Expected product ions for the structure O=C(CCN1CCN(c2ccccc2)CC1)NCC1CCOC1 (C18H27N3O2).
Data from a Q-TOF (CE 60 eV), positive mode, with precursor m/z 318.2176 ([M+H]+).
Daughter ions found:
175.123:65[C11H15N2+] 174.115:43[C11H14N2+] 160.100:399[C10H12N2+] 159.092:61[C10H11N2+] 147.092:33[C9H11N2+] 145.076:81[C9H9N2+] 132.081:763[C9H10N+] 117.058:89[C8H7N+] 104.050:999[C7H6N+] 91.055:51[C7H7+] 77.039:361[C6H5+] 70.066:389[C4H8N+]
CCS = 183.5
